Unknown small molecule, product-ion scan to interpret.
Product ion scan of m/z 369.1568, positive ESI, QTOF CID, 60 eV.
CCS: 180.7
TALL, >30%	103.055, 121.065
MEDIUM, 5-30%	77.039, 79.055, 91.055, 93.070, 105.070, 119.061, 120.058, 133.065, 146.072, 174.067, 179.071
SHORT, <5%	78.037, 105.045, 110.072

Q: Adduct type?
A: [M+H]+
Q: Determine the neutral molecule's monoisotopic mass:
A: 368.1485
Q: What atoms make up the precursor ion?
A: C19H21N4O4+
Q: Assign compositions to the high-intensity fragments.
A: 121.065 C8H9O+; 103.055 C8H7+; 77.039 C6H5+
Q: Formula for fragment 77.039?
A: C6H5+
Q: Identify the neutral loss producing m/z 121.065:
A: C11H12N4O3
Q: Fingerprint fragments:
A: 91.055 = benzyl/tropylium; 77.039 = phenyl
Q: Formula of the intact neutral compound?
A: C19H20N4O4
Q: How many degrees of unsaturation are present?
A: 12
Q: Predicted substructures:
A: carboxylic acid, amide, benzene ring, pyrazole, pyrimidine
Q: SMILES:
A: Cc1cc2ncc(C(=O)NC(C)c3ccc(OCC(=O)O)cc3)c(C)n2n1
Q: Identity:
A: 2-{4-[1-({2,7-dimethylpyrazolo[1,5-a]pyrimidin-6-yl}formamido)ethyl]phenoxy}acetic acid
